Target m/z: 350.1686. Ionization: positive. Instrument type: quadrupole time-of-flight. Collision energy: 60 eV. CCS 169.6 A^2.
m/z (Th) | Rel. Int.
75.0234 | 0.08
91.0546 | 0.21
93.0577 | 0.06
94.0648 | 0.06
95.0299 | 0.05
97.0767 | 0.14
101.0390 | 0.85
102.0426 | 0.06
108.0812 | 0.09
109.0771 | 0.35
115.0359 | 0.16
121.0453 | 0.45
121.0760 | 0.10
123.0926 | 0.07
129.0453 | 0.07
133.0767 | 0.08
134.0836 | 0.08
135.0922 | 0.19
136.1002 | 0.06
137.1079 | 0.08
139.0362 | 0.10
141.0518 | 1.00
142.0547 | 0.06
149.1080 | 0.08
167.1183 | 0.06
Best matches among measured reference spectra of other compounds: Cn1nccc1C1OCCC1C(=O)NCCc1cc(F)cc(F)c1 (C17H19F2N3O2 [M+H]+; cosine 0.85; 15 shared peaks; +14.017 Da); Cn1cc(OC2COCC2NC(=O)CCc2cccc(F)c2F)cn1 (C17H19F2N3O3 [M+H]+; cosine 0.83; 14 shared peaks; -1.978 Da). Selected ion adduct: [M+H]+. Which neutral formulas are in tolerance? C18H21F2N3O2 (+3.3 ppm), C12H23F4N3O4 (-3.3 ppm), C10H25F2N5O4S (+5.1 ppm), C13H22ClF2N7 (+5.7 ppm), C13H19F4N7 (-7.1 ppm); 50 CHNOPSFCl formulas within 10 ppm. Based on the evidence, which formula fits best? C18H21F2N3O2. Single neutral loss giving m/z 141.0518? C10H15N3O2. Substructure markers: 91.0546 = benzyl/tropylium. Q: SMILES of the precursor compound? Cc1c(C2OCCC2C(=O)NCCc2ccc(F)c(F)c2)cnn1C.
